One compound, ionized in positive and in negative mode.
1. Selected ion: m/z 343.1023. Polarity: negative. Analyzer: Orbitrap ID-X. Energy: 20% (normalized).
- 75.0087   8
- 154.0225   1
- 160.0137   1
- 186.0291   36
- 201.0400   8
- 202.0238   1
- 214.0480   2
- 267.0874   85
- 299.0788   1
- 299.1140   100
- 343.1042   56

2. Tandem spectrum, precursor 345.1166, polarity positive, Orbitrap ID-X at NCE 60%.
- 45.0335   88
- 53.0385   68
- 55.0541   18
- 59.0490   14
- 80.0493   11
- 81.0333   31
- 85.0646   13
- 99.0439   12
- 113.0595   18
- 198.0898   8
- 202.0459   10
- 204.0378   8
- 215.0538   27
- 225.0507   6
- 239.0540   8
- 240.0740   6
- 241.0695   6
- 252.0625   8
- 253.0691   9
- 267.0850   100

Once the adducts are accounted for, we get 344.1096 from 343.1023 as [M-H]-; 344.1093 from 345.1166 as [M+H]+.
formula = C14H15F3N4O3
fragments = from the [M+H]+ precursor, 267.0850 C12H10F3N4+; 215.0538 C8H6F3N4+; 81.0333 C5H5O+; 53.0385 C4H5+; 45.0335 C2H5O+
smiles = COCC1(C(=O)O)CCN(c2nccn3nc(C(F)(F)F)cc23)C1
name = 3-(methoxymethyl)-1-[2-(trifluoromethyl)pyrazolo[1,5-a]pyrazin-4-yl]pyrrolidine-3-carboxylic acid
